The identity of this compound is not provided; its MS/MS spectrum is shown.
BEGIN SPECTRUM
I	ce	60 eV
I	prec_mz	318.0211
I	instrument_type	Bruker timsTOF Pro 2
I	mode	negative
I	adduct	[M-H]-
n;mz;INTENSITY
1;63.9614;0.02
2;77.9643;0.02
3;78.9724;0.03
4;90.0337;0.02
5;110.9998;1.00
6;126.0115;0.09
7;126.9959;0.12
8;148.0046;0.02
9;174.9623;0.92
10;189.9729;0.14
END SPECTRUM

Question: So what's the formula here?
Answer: C12H14ClNO5S
Question: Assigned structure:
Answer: COC1(C(=O)O)CCN(S(=O)(=O)c2cccc(Cl)c2)C1
